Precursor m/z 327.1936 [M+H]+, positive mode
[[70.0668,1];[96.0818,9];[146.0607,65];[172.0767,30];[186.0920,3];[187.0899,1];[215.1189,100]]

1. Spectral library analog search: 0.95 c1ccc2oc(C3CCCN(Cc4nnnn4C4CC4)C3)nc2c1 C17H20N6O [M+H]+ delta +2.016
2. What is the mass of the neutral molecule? 326.1855
3. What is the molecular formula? C17H22N6O
4. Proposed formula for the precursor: C17H23N6O+
5. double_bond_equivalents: 10
6. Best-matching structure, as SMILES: CCCn1nnnc1CN1CCCC(c2nc3ccccc3o2)C1
7. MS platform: Bruker timsTOF Pro 2
8. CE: 40 eV
9. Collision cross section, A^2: 176.3
